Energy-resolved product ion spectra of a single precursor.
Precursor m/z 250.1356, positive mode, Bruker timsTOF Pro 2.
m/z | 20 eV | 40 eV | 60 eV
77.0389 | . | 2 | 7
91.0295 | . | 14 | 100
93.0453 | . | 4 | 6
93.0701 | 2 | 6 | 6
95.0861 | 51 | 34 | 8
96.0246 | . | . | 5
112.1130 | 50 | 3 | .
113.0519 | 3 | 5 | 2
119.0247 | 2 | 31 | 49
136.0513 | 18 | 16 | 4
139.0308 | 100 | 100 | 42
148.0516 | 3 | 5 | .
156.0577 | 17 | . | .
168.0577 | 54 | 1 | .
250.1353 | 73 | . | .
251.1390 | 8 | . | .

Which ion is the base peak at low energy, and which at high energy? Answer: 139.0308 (C6H4FN2O+) and 91.0295 (C5H3N2+), respectively.
1. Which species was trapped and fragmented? [M+H]+
2. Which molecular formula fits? C13H16FN3O
3. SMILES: N(C(=O)N1CC2CCCCC21)c1cccnc1F
4. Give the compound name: rac-(1R,6R)-N-(2-fluoropyridin-3-yl)-7-azabicyclo[4.2.0]octane-7-carboxamide
